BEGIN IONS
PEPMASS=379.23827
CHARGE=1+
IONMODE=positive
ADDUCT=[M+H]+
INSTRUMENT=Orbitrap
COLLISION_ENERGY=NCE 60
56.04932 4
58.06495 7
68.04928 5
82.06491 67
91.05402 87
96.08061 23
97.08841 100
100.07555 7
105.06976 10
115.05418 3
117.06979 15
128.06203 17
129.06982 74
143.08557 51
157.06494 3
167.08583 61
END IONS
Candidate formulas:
C24H30N2O2 (+0.7 ppm), C19H33F3N2S (-1.7 ppm), C14H28F2N8O2 (+1.8 ppm), C18H36Cl2N4 (-1.9 ppm), C14H31FN8OS (-4.1 ppm); 18 CHNOPSFCl formulas within 5 ppm
Formula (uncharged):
C24H30N2O2
Parent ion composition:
C24H31N2O2+
Which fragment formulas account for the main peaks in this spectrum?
167.08583 C13H11+; 97.08841 C6H11N+; 96.08061 C6H10N+; 91.05402 C7H7+; 82.06491 C5H8N+
Which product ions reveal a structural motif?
100.07555 = methylene-morpholinium
Predicted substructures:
lactam; tertiary amine; benzene ring; morpholine
Output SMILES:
CCN1CC(CCN2CCOCC2)C(c2ccccc2)(c2ccccc2)C1=O
Identify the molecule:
doxapram
